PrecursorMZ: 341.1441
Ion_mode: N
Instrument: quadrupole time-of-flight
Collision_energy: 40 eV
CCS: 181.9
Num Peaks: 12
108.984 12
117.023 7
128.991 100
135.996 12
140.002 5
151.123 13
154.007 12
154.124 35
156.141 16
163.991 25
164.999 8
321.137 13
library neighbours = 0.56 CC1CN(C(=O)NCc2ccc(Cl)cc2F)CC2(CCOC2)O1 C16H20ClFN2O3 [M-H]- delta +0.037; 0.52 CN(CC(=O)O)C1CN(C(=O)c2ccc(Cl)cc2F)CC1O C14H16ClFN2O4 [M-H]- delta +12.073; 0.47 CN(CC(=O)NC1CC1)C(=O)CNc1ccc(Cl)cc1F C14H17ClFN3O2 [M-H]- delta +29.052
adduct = [M-H]-
formula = C17H24ClFN2O2
smiles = CC(C)C1(CO)CCCN(C(=O)NCc2ccc(Cl)cc2F)C1
